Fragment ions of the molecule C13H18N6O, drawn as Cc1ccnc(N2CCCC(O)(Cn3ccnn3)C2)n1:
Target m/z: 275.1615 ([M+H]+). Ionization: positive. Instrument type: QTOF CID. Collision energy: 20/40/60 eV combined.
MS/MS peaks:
S (30-100%) at m/z 275.162 [C13H19N6O+] / 188.119 [C11H14N3+].
M (5-30%) at m/z 257.152 [C13H17N6+] / 206.130 [C11H16N3O+] / 176.119 [C10H14N3+] / 172.088 [C10H10N3+] / 160.088 [C9H10N3+] / 148.088 [C8H10N3+] / 136.088 [C7H10N3+] / 122.072 [C6H8N3+] / 110.072 [C5H8N3+] / 93.046 [C5H5N2+].
